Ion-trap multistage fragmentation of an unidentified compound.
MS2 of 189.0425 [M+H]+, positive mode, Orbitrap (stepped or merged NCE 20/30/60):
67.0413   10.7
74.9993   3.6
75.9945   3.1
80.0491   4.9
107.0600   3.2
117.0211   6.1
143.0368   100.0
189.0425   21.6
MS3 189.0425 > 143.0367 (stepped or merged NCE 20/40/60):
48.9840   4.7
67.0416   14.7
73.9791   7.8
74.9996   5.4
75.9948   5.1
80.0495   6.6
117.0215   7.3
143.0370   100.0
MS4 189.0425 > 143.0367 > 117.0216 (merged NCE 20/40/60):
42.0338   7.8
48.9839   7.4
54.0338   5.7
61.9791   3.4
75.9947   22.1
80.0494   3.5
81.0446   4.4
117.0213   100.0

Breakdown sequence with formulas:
C7H10ClN2O2+ -(CH2O2)-> C6H8ClN2+ -(C2H2)-> C4H6ClN2+
FORMULA: C7H9ClN2O2
SMILES: Cc1nn(C(C)C(=O)O)cc1Cl
